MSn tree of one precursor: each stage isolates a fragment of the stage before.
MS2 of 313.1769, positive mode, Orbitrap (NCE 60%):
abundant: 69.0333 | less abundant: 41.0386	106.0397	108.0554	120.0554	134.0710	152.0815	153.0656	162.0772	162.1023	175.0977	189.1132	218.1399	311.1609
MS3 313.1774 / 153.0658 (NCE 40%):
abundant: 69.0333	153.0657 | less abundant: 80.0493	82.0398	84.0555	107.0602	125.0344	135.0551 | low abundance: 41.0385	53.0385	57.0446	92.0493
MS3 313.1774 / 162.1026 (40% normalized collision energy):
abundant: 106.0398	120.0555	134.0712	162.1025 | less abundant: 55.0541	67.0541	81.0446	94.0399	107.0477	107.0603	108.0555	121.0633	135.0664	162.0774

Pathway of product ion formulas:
C16H21N6O+, minus C7H9N3O gives C9H12N3+
Ion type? [M+H]+
Molecular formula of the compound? C16H20N6O
Structure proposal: O=C(Nc1cnn(-c2ncncc2N2CCCCC2)c1)C1CC1
So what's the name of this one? N-{1-[5-(PIPERIDIN-1-YL)PYRIMIDIN-4-YL]-1H-PYRAZOL-4-YL}CYCLOPROPANECARBOXAMIDE
